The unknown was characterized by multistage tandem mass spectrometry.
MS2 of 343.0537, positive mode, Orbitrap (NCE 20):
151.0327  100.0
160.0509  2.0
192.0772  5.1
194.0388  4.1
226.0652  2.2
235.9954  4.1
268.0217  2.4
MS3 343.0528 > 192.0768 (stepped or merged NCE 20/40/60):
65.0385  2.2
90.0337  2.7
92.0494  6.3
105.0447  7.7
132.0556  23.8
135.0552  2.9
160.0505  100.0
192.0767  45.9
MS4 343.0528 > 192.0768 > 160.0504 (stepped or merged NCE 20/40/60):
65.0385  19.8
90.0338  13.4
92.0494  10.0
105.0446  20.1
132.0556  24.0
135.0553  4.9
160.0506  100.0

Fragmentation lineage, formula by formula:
C12H15N4O4S2+ -(C3H5NO2S2)-> C9H10N3O2+ -(CH4O)-> C8H6N3O+
1. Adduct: [M+H]+
2. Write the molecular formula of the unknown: C12H14N4O4S2
3. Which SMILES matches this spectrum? COC(=O)N=C(S)Nc1ccccc1NC(S)=NC(=O)OC
4. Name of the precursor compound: dimethyl 4,4-o-phenylene-bis (3-thiophanate)
